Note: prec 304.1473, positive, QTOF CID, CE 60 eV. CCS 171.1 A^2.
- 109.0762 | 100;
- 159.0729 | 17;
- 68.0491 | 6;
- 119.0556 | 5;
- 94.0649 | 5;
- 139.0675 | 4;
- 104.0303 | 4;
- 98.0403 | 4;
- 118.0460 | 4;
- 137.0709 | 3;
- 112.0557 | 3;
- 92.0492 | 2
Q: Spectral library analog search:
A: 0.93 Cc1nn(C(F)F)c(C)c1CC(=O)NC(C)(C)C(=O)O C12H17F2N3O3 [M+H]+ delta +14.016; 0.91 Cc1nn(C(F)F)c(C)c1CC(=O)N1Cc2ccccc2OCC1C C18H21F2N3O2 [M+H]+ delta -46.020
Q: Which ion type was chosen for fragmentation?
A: [M+H]+
Q: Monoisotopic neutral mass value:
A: 303.1394
Q: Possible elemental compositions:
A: C13H19F2N3O3 (+1.9 ppm), C14H26NO2PS (-7.1 ppm), C11H18F5N3O (+10.0 ppm); 29 CHNOPSFCl formulas within 10 ppm
Q: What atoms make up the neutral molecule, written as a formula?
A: C13H19F2N3O3
Q: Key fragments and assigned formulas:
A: 159.0729 C7H9F2N2+, 109.0762 C6H9N2+, 94.0649 C6H8N+, 68.0491 C4H6N+
Q: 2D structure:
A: C(C(=O)NC(C(=O)O)C(C)C)c1c(C)nn(C(F)F)c1C
